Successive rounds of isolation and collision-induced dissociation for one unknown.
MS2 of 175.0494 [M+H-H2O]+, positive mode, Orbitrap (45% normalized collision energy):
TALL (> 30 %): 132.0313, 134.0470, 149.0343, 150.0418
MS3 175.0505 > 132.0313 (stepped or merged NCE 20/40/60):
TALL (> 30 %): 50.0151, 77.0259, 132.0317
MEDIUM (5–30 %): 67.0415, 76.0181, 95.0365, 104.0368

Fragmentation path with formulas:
C9H7N2O2+ -(C2H3O)-> C7H4N2O+
From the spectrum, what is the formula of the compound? C9H8N2O3
Compound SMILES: COc1ccn2ccnc2c1C(=O)O
Substance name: 7-METHOXYIMIDAZO[1,2-A]PYRIDINE-8-CARBOXYLIC ACID
